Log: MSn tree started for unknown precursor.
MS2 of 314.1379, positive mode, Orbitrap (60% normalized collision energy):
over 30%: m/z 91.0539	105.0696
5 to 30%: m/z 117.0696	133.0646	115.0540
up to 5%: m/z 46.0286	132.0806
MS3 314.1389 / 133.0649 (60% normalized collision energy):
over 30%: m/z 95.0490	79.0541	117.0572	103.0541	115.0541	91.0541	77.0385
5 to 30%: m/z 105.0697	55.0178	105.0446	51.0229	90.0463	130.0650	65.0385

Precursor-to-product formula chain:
C18H20NO4+, minus C9H11NO3 gives C9H9O+
Q: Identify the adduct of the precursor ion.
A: [M+H]+
Q: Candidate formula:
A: C18H19NO4
Q: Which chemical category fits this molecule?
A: Phenylpropanoids and polyketides / Phenylpropanoic acids
Q: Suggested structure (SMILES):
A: C(C(=O)N(O)CC(Cc1ccccc1)C(=O)O)c1ccccc1
Q: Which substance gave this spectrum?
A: CPA inhibitor
